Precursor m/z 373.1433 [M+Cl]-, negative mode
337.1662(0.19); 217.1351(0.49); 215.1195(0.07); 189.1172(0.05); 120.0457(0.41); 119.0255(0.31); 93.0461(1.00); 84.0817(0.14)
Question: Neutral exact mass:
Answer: 338.1743
Question: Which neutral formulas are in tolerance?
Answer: C19H22N4O2 (-1.1 ppm), C17H21F3N4 (+6.1 ppm), C15H28ClFN2O3 (-9.9 ppm); 36 CHNOPSFCl formulas within 10 ppm
Question: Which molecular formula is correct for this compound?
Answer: C19H22N4O2
Question: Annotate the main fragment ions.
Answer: 337.1662 C19H21N4O2-, 217.1351 C13H17N2O-, 215.1195 C13H15N2O-, 120.0457 C7H6NO-, 119.0255 C6H3N2O-, 93.0461 C5H5N2-, 84.0817 C5H10N-
Question: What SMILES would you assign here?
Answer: CN(C(=O)Nc1cccnc1)C1CCN(C(=O)c2ccccc2)CC1
Question: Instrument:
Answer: Bruker timsTOF Pro 2
Question: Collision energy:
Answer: 40 eV
Question: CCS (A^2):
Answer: 272.7
